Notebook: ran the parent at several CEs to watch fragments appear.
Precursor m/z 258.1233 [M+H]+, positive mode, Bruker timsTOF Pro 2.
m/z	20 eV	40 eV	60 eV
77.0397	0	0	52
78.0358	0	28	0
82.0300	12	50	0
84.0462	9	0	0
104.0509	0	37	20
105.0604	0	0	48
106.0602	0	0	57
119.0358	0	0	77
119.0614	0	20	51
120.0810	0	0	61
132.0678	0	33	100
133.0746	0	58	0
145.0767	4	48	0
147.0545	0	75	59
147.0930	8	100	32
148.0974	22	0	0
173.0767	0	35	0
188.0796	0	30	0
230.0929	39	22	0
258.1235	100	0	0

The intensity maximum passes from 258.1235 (C14H16N3O2+) at low energy to 132.0678 (C8H8N2+) at high energy.
- Candidate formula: C14H15N3O2
- Give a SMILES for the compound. Cc1cc(C(=O)Nc2ccc3c(c2)CCCN3)on1
